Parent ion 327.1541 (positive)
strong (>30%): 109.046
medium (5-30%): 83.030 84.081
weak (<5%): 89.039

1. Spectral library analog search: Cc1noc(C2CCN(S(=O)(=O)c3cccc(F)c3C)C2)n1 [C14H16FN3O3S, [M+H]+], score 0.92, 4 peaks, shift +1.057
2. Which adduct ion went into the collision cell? [M+H]+
3. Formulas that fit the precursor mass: C24H19F (-0.8 ppm), C18H27ClOS (-0.9 ppm), C16H23FN2O2S (+1.2 ppm), C12H23FN2O7 (-6.5 ppm), C20H23O2P (+10.0 ppm); 44 CHNOPSFCl formulas within 10 ppm
4. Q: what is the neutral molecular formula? C16H23FN2O2S
5. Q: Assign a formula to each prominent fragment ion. 109.046 C7H6F+; 84.081 C5H10N+
6. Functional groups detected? tertiary amine; sulfonamide; benzene ring; pyrrolidine; aryl fluoride
7. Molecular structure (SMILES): O=S(=O)(Cc1ccc(F)cc1)N1CCCC1CN1CCCC1
8. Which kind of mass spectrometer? Bruker timsTOF Pro 2
9. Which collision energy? 60 eV
10. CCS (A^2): 168.2
